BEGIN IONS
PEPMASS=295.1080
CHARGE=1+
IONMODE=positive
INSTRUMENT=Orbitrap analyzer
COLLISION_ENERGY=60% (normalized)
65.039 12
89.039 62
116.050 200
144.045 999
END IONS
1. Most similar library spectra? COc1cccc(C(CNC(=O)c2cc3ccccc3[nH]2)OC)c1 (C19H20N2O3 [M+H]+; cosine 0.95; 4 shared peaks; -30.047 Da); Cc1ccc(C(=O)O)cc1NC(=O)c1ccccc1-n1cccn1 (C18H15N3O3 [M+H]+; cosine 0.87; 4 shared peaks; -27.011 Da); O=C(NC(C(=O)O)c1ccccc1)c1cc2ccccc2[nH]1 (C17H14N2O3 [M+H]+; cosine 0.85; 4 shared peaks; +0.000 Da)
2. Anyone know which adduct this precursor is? [M+H]+
3. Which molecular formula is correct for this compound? C17H14N2O3
4. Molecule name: Cephalandole B
5. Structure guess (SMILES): c1cccc2[nH]cc(C(=O)Nc3ccccc3C(=O)OC)c12
